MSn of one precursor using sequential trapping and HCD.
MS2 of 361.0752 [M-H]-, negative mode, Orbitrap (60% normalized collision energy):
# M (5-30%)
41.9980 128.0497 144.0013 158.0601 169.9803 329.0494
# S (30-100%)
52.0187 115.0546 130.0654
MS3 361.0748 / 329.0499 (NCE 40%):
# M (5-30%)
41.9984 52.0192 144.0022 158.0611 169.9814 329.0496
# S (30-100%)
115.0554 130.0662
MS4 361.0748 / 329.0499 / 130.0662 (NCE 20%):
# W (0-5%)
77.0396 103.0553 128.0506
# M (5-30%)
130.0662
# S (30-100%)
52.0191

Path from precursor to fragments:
C18H15ClFN2O3-, minus CH4O gives C17H11ClFN2O2-, minus C8H3ClFNO2 gives C9H8N-
1. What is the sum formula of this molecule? C18H16ClFN2O3
2. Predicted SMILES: COC(=O)N1CCc2ccccc2C1C(=O)Nc1ccc(F)c(Cl)c1
